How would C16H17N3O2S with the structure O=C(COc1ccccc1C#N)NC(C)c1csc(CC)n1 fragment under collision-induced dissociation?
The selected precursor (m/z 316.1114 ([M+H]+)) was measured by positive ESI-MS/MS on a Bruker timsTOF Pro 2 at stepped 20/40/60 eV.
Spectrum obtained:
strong (>30%): 140.0534 [C7H10NS+]
medium (5-30%): 85.0109 125.0298 [C6H7NS+] 142.0497 316.1122 [C16H18N3O2S+]
CCS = 170.3
